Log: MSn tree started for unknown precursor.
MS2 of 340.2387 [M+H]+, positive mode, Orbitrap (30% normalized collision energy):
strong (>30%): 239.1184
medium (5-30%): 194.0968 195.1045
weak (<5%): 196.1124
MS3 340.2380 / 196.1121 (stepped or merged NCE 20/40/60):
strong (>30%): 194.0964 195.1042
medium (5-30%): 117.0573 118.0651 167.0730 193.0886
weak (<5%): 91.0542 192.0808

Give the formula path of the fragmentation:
C21H30N3O+, minus C7H16N2O gives C14H14N+
Molecular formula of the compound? C21H29N3O. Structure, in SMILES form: CC(C)N(CCC(C(N)=O)(c1ccccc1)c1ccccn1)C(C)C. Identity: disopyramide.
